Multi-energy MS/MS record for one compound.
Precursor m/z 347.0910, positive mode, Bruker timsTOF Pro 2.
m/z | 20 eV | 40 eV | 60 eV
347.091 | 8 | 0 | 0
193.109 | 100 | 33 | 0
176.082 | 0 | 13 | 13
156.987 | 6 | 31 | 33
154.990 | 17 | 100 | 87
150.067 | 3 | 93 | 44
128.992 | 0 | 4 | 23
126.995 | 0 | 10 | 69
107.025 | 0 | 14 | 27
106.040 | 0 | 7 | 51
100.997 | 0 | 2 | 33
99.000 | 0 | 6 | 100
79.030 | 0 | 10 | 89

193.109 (C9H13N4O+) rules the low-energy spectrum, and 99.000 (C5H4Cl+) rules the high-energy one.
Which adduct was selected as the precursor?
[M+H]+
Identify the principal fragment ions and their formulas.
193.109 C9H13N4O+; 176.082 C9H10N3O+; 154.990 C7H4ClO2+; 150.067 C7H8N3O+; 126.995 C6H4ClO+; 107.025 C5H3N2O+; 106.040 C5H4N3+; 99.000 C5H4Cl+
Formula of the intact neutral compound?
C16H15ClN4O3
Deduced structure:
O=C(c1cnccn1)N1CCN(C(=O)c2cc(Cl)ccc2O)CC1
